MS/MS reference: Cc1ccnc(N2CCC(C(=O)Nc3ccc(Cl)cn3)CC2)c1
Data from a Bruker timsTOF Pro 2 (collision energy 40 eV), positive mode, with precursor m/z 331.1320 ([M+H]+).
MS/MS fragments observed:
msms <- data.frame(m_z = c(203.119, 185.108, 175.124, 175.087, 173.109, 159.093, 147.092, 135.092, 129.022, 121.077, 109.077, 92.050),
  ab = c(34, 12, 37, 2, 13, 4, 17, 2, 6, 100, 11, 5),
  annotation = c("C12H15N2O+", "C12H13N2+", NA, "C10H11N2O+", NA, NA, "C9H11N2+", "C8H11N2+", "C5H6ClN2+", "C7H9N2+", "C6H9N2+", "C6H6N+"))
Collision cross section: 182.6
